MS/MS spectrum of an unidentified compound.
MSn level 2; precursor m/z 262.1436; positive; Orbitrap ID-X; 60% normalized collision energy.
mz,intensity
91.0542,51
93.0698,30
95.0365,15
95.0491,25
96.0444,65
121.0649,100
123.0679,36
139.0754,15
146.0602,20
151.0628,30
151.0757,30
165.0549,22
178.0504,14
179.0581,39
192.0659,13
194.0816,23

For [M+H]+ the neutral molecule weighs 262.1436 - 1.0073 = 261.1363.
At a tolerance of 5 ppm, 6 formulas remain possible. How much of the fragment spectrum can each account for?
C15H19NO3 -0.7 ppm, 100%
C8H19N7OS -3.3 ppm, 88%
C9H20N5O2P +3.3 ppm, 75%
Annotation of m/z 146.0602 as C9H8NO+ requires C15H19NO3; C8H19N7OS cannot supply it.
Fragment-based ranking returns C15H19NO3; error = -0.7 ppm, RDBE = 7.
MS2 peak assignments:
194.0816 C10H12NO3+, loss of isoprene (C5H8)
179.0581 C9H9NO3+, loss of C6H11
165.0549 C9H9O3+, loss of C6H11N
151.0757 C9H11O2+, loss of C6H9NO
151.0628 C8H9NO2+, loss of C7H11O
146.0602 C9H8NO+, loss of C6H12O2
121.0649 C8H9O+, loss of C7H11NO2
93.0698 C7H9+, loss of C8H11NO3
91.0542 C7H7+, loss of C8H13NO3; benzyl/tropylium
Taken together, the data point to Zinnimidine (C15H19NO3; COc1c(C)c(OCC=C(C)C)cc2c1CNC2=O).
Classify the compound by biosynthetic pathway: Alkaloids > Pseudoalkaloids > Isoindole alkaloids
Q: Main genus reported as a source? Alternaria
